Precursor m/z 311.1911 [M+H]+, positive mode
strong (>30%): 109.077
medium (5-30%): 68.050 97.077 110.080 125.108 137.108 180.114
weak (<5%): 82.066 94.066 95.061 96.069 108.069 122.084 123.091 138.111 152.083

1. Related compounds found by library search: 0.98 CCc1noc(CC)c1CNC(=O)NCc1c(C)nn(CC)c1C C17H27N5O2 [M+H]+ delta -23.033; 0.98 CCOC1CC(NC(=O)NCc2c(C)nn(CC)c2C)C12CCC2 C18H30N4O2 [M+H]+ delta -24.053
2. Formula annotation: C15H26N4OS
3. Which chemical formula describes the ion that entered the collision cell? C15H27N4OS+
4. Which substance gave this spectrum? 3-[(1-ethyl-3,5-dimethyl-1H-pyrazol-4-yl)methyl]-1-[3-(methylsulfanyl)cyclopentyl]urea
5. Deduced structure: CCn1nc(C)c(CNC(=O)NC2CCC(SC)C2)c1C
6. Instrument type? Bruker timsTOF Pro 2
7. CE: 60 eV
8. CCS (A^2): 183.6
